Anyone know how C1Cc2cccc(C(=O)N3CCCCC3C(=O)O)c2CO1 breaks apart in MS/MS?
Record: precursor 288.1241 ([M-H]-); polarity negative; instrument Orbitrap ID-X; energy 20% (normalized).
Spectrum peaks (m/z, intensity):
288.124	100
244.134	19
242.118	8
214.123	4
226.123	3
